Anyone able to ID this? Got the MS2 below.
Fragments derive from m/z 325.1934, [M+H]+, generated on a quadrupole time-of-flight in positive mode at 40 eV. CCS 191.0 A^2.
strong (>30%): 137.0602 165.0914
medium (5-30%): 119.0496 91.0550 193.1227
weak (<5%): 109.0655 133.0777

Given [M+H]+, one obtains M = 325.1934 - 1.0073 = 324.1861 Da.
With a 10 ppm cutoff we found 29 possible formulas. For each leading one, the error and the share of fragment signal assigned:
C19H29ClO2 +1.6 ppm, 100%
C18H29O3P +2.1 ppm, 100%
C17H25FN2O3 +3.7 ppm, 100%
Equally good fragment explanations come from C17H25FN2O3 and C19H29ClO2. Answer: C17H25FN2O3, with +3.7 ppm error and RDBE 6.
Taking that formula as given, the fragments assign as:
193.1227 C12H17O2+, loss of C5H9FN2O
165.0914 C10H13O2+, loss of C7H13FN2O
137.0602 C8H9O2+, loss of C9H17FN2O
119.0496 C8H7O+, loss of C9H19FN2O2
Explained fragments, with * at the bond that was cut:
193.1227 *C(C)c1ccc(OCC)c(OCC)c1
165.0914 *c1ccc(OCC)c(OCC)c1
Identified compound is N-[1-(3,4-diethoxyphenyl)ethyl]-3-fluoropyrrolidine-3-carboxamide; C17H25FN2O3; c1(OCC)cc(C(C)NC(=O)C2(F)CCNC2)ccc1OCC
